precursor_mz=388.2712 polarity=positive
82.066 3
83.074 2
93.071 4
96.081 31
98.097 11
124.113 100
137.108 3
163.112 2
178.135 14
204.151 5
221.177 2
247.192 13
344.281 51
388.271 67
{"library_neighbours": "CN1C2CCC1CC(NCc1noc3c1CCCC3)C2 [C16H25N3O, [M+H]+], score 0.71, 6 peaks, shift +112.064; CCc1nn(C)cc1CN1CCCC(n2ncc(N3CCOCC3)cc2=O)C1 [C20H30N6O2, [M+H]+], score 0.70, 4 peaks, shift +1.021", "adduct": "[M+H]+", "neutral_mass": "387.2634", "formula": "C21H33N5O2", "fragments": "344.281 C20H34N5+, 124.113 C8H14N+, 96.081 C6H10N+", "groups": "carboxylic acid; tertiary amine; piperidine; piperazine; pyrrolidine; pyrimidine", "smiles": "CN1C2CCC1CC(N1CCN(c3cc(C(C)(C)C)nc(C(=O)O)n3)CC1)C2", "name": "4-tert-butyl-6-(4-{8-methyl-8-azabicyclo[3.2.1]octan-3-yl}piperazin-1-yl)pyrimidine-2-carboxylic acid", "instrument": "Bruker timsTOF Pro 2", "collision_energy": "stepped 20/40/60 eV", "ccs": "196.6"}
